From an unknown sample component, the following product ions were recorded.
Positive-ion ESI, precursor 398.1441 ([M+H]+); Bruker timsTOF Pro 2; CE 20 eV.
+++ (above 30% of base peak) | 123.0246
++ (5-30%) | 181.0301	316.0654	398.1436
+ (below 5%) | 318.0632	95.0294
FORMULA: C19H24FNO5S
SMILES: O=C(OCC(=O)N(C1CCCCC1)C1CCS(=O)(=O)C1)c1ccc(F)cc1
